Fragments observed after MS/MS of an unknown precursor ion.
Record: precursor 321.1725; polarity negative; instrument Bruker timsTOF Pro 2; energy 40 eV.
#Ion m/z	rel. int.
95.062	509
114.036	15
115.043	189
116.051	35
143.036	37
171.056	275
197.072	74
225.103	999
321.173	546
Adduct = [M-H]-
Formula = C19H22N4O
Smiles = [nH]1ccc2ccc(C(=O)N3CCCC(n4nc(C)cc4C)C3)cc12
